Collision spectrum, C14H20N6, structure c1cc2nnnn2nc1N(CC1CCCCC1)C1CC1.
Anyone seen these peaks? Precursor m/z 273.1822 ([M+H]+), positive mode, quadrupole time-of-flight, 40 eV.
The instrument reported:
[67.0288,"11" | 69.0700,"8" C5H9+ | 70.0652,"13" C4H8N+ | 79.0289,"19" | 80.0496,"49" C5H6N+ | 81.0702,"7" C6H9+ | 93.0446,"11" | 93.0571,"23" C6H7N+ | 94.0402,"11" | 94.0652,"31" C6H8N+ | 97.1012,"53" C7H13+ | 107.0604,"7" | 108.0813,"100" C7H10N+ | 119.0608,"18" | 120.0682,"9" | 133.0764,"14" | 135.0928,"21" | 177.0883,"13" C7H9N6+ | 190.1594,"41" | 273.1825,"27" C14H21N6+]
